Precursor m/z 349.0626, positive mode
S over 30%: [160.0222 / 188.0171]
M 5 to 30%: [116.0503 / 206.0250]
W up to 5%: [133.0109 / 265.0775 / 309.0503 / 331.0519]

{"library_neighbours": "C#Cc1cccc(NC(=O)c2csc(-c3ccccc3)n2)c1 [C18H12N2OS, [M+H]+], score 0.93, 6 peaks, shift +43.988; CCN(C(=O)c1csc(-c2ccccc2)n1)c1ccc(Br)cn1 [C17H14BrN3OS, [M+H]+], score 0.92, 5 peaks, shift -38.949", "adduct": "[M+H]+", "candidate_formulas": "C17H11F3N2OS (+2.6 ppm), C15H5FN8O2 (+9.7 ppm), C15H11F2N4O2P (-9.9 ppm), C9H19ClFN4O3PS (-10.0 ppm); 133 CHNOPSFCl formulas within 10 ppm", "formula": "C17H11F3N2OS", "rdbe": "12", "smiles": "FC(F)(F)c1ccccc1NC(=O)c1csc(-c2ccccc2)n1", "instrument": "Bruker timsTOF Pro 2", "collision_energy": "40 eV", "ccs": "176.3"}
